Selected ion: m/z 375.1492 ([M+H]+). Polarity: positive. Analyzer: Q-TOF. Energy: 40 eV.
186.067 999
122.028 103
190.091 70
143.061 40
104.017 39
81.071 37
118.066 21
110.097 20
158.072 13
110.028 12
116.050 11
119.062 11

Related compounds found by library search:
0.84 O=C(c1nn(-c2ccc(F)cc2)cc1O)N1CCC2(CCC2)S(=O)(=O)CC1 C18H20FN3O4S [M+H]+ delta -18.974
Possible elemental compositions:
C18H22N4O3S (+1.8 ppm), C14H21F2N6O2P (-3.3 ppm), C20H20F2N2O3 (-6.1 ppm); 103 CHNOPSFCl formulas within 10 ppm
Which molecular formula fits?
C18H22N4O3S
Label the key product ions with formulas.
190.091 C8H16NO2S+; 186.067 C10H8N3O+; 122.028 C3H8NO2S+
Which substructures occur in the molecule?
sulfone; urea; benzene ring; pyrazole
Tentative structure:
O=C(Nc1ccn(-c2ccccc2)n1)N1CCC2(CCC2)S(=O)(=O)CC1
Identify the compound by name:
5,5-dioxo-N-(1-phenyl-1H-pyrazol-3-yl)-5lambda6-thia-8-azaspiro[3.6]decane-8-carboxamide
